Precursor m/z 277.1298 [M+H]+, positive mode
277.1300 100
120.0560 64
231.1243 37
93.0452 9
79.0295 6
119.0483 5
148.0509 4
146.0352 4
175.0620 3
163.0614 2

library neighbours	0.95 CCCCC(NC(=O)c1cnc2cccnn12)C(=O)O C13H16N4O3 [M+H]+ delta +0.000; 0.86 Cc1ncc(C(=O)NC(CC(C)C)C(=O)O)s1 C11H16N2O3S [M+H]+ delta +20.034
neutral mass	276.1222
formula	C13H16N4O3
neutral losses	CH2O2 (formic acid (or H2O + CO)) to 231.1243
groups	carboxylic acid; amide; imidazole
smiles	CC(C)CC(NC(=O)c1cnc2cccnn12)C(=O)O
instrument	Bruker timsTOF Pro 2
collision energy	20/40/60 eV combined
ccs	170.0
